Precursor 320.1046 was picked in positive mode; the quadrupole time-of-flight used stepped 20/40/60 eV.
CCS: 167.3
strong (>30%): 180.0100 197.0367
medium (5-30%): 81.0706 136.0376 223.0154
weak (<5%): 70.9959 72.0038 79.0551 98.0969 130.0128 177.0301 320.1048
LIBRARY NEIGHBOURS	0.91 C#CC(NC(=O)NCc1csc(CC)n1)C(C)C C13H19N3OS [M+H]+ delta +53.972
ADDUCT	[M+H]+
NEUTRAL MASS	319.0966
FORMULA	C13H16F3N3OS
PRECURSOR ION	C13H17F3N3OS+
FRAGMENTS	223.0154 C7H6F3N2OS+, 197.0367 C6H8F3N2S+, 180.0100 C6H5F3NS+, 81.0706 C6H9+
GROUPS	urea, thiazole, trifluoromethyl
SMILES	c1(C)csc(C(NC(=O)NC2CC3CC3C2)C(F)(F)F)n1
